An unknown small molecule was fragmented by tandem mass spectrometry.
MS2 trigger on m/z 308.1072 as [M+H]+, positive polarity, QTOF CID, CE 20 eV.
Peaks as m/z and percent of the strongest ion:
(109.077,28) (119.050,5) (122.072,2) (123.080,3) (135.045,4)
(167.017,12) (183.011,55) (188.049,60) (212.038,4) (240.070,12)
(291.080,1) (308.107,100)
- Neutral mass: 307.0991
- Give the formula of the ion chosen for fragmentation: C14H18N3O3S+
- Assign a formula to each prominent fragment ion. 240.070 C11H14NO3S+, 183.011 C8H7O3S+, 167.017 C8H7O2S+, 119.050 C8H7O+, 109.077 C6H9N2+
- Interpret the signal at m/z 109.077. C6H9N2+
- Determine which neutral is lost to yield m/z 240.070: C3H4N2
- Formula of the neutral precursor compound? C14H17N3O3S
- IHD? 8
- Substructure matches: sulfonamide; benzene ring; pyrazole
- Molecular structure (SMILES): O=S(=O)(NCCCn1cccn1)c1ccc2c(c1)CCO2
